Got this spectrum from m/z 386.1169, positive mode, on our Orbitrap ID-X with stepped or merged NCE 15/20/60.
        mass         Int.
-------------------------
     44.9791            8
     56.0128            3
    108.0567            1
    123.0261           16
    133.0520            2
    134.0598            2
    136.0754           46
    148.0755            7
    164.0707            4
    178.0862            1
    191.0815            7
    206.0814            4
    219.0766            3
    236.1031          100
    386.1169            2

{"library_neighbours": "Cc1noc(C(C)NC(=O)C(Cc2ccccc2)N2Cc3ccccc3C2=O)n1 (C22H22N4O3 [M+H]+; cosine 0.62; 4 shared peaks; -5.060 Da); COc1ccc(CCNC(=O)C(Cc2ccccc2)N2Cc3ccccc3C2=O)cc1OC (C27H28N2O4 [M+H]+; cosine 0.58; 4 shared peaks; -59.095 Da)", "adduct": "[M+H]+", "candidate_formulas": "C19H19N3O4S (0.0 ppm), C10H18F6N5O2P (-1.6 ppm), C14H14F3N7O3 (-3.6 ppm); 72 CHNOPSFCl formulas within 5 ppm", "formula": "C19H19N3O4S", "fragments": "236.1031 C11H14N3O3+; 136.0754 C8H10NO+; 123.0261 C7H7S+", "smiles": "COc1cccc(N2CC(=O)N(NC(=O)CSc3ccccc3)CC2=O)c1", "name": "N-[4-(3-methoxyphenyl)-2,5-dioxo-1-piperazinyl]-2-(phenylsulfanyl)acetamide"}
